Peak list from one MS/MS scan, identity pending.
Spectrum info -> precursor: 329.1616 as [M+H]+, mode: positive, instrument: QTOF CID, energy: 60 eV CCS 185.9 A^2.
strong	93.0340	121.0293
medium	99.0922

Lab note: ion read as [M+H]+, so M = 329.1616 - 1.0073 = 328.1543 Da.
The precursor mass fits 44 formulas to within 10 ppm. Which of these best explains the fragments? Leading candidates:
C10H20N10OS +0.3 ppm, 100%
C14H21FN4O4 -1.1 ppm, 100%
C17H20N4O3 +2.4 ppm, 100%
C15H25N2O4P -2.7 ppm, 100%
C16H25ClN2O3 -3.2 ppm, 100%
Tied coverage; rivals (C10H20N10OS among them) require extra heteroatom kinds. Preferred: C17H20N4O3, +2.4 ppm, RDBE 10.
Fragments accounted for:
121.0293 C7H5O2+, loss of C10H16N4O
99.0922 C5H11N2+, loss of C12H10N2O3
93.0340 C6H5O+, loss of C11H16N4O2
The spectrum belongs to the C17H20N4O3 compound C1CN(Cc2nc(C3CC3)no2)CCN1C(=O)c1ccc(O)cc1.
